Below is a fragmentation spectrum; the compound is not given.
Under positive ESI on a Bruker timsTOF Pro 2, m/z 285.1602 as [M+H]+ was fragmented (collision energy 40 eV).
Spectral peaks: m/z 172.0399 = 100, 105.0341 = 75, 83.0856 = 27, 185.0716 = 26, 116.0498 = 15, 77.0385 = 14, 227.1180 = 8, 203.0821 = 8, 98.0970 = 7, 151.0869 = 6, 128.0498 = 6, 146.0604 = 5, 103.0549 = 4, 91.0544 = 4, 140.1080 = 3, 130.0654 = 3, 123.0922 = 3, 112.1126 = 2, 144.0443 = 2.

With [M+H]+ as the ion type, we get M = 285.1602 - 1.0073 = 284.1529.
Exam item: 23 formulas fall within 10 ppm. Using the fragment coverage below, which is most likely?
C17H20N2O2 +1.6 ppm, 100%
C7H18F2N8O2 +3.0 ppm, 66%
C12H21ClN6 +4.6 ppm, 88%
Discriminating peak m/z 140.1080: C17H20N2O2 explains as C8H14NO+; C12H21ClN6 has no candidate.
Formula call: C17H20N2O2 | +1.6 ppm | RDBE 9
Fragment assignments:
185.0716 C11H9N2O+, loss of C6H12O
172.0399 C10H6NO2+, loss of C7H15N
116.0498 C8H6N+, loss of C9H15NO2
105.0341 C7H5O+, loss of C10H16N2O
83.0856 C6H11+, loss of C11H10N2O2
Conclusion: N-methyl-N-[1-(1-methylcyclopropyl)ethyl]-5-phenyl-1,2-oxazole-3-carboxamide, C17H20N2O2, CC(N(C)C(=O)c1cc(-c2ccccc2)on1)C1(C)CC1.
